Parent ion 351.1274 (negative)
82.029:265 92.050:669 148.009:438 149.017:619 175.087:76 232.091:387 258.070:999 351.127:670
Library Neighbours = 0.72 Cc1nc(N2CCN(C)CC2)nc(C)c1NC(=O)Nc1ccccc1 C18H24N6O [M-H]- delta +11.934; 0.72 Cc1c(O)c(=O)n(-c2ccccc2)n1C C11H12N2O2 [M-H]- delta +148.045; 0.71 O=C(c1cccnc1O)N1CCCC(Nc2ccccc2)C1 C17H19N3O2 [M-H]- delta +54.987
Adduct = [M-H]-
Neutral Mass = 352.1358
Formula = C19H20N4OS
Fragments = 258.070 C13H12N3OS-, 232.091 C12H14N3S-, 149.017 C7H5N2S-, 148.009 C7H4N2S-, 92.050 C6H6N-
Smiles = O=C(CN1CCN(c2nc3ccccc3s2)CC1)Nc1ccccc1
Instrument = Orbitrap ID-X
Collision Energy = stepped or merged NCE 20/30/60
